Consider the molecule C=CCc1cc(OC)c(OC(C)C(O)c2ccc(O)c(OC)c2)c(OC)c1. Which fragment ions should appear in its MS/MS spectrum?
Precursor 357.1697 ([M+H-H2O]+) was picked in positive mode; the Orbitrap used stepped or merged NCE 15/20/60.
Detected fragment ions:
# large, > 30 %
193.086 [C11H13O3+]
# medium, 5–30 %
118.041 [C8H6O+] 133.065 [C9H9O+] 103.054 [C8H7+] 105.070 [C8H9+] 79.054 [C6H7+]
# small, ≤ 5 %
150.068 [C9H10O2+] 91.054 [C7H7+] 124.052 [C7H8O2+] 165.091 [C10H13O2+] 121.065 [C8H9O+] 107.049 [C7H7O+] 135.044 [C8H7O2+] 163.075 [C10H11O2+] 134.073 [C9H10O+] 120.057 [C8H8O+]
